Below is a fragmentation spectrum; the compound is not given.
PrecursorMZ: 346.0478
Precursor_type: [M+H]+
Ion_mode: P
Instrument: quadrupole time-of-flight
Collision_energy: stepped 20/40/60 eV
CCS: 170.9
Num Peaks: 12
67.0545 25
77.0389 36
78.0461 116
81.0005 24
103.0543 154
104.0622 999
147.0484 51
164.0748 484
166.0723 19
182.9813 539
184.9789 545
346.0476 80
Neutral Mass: 345.0398
Precursor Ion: C14H21BrNO2S+
Fragments: 182.9813 C8H8Br+, 164.0748 C6H14NO2S+, 104.0622 C8H8+, 103.0543 C8H7+, 78.0461 C6H6+
Formula: C14H20BrNO2S
Rdbe: 5
Smiles: CC(NCC1(CS(C)(=O)=O)CC1)c1ccc(Br)cc1
Name: [(1R)-1-(4-bromophenyl)ethyl]({[1-(methanesulfonylmethyl)cyclopropyl]methyl})amine
